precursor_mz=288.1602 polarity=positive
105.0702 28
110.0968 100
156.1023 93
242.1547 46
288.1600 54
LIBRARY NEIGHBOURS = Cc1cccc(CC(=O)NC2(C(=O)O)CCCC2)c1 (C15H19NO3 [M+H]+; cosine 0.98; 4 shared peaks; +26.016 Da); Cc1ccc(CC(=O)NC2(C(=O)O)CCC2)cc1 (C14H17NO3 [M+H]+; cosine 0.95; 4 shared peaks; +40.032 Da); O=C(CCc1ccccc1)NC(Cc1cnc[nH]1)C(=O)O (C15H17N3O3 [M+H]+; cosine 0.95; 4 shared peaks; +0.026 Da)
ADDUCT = [M+H]+
FORMULA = C17H21NO3
FRAGMENTS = 242.1547 C16H20NO+; 156.1023 C8H14NO2+; 110.0968 C7H12N+; 105.0702 C8H9+
NEUTRAL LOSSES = CH2O2 (formic acid (or H2O + CO)) to 242.1547
SMILES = Cc1ccccc1CC(=O)N1CC2(CCCC2)C1C(=O)O
INSTRUMENT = Bruker timsTOF Pro 2
COLLISION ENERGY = 20 eV
CCS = 167.5
